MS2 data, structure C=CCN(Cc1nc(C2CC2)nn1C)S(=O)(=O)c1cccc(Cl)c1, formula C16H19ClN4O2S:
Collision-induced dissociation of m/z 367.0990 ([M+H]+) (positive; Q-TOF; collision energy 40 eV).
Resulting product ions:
tall (>30%) | 136.088
medium (5-30%) | 94.066,95.061,96.068,111.000,174.962
short (<5%) | 68.051,109.077,121.065,122.072,124.087,191.129,244.020,367.100
